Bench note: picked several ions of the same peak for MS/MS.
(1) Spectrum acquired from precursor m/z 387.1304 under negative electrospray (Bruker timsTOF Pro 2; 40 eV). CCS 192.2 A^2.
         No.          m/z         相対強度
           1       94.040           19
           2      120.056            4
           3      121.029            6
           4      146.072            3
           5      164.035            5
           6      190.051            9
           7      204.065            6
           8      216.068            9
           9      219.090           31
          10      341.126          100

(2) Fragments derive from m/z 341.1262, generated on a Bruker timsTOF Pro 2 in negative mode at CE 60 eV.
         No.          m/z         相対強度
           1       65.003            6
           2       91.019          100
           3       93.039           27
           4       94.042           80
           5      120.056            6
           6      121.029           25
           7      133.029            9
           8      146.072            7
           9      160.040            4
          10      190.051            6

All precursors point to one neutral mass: 342.1322 from 387.1304 as [M+HCOO]-; 342.1335 from 341.1262 as [M-H]-.
Q: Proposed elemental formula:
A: C17H18N4O4
Q: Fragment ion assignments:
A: from the [M-H]- precursor, 146.072 C8H8N3-, 133.029 C8H5O2-, 121.029 C7H5O2-, 94.042 C4H4N3-, 91.019 C6H3O-
Q: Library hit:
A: N-[(3S,4S)-3-[(pyrimidin-4-yl)amino]oxan-4-yl]-1,3-dioxaindane-5-carboxamide
Q: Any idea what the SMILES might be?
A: O=C(NC1CCOCC1Nc1ccncn1)c1ccc2c(c1)OCO2
